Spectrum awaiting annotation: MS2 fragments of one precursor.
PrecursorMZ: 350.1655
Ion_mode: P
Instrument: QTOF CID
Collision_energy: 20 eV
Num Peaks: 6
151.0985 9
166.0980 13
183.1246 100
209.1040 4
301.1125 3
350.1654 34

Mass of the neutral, [M+H]+ basis: 350.1655 - 1.0073 = 349.1582 Da
Mass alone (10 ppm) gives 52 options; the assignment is C16H23N5O2S, error +2.8 ppm, RDBE 8.
Fragment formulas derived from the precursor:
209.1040 C9H13N4O2+, loss of C7H11NS
183.1246 C8H15N4O+, loss of C8H9NOS
166.0980 C8H12N3O+, loss of C8H12N2OS
151.0985 C7H11N4+, loss of C9H13NO2S
Which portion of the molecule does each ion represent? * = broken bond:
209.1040 *C(=O)NC1CCCn2nc(COC)nc21
183.1246 *NC1CCCn2nc(COC)nc21
166.0980 *C1CCCn2nc(COC)nc21
151.0985 *Cc1nc2n(n1)CCCC2N*
Verdict: COCc1nc2n(n1)CCCC2NC(=O)NCC(C)c1cccs1 (formula C16H23N5O2S).
